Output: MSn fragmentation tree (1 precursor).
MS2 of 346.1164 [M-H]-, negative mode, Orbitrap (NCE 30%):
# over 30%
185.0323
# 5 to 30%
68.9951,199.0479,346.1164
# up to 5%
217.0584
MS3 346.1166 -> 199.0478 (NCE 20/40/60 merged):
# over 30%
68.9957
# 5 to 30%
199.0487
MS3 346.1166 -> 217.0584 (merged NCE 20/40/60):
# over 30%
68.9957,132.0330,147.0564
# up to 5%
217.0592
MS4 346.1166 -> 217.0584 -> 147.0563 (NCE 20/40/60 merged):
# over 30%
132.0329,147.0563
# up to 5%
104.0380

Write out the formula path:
C18H15F3N3O- -(C9H9NO)-> C9H6F3N2-
Candidate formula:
C18H16F3N3O
Top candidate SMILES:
Cc1cc(C)cc(NC(=O)Cn2c(C(F)(F)F)nc3ccccc32)c1
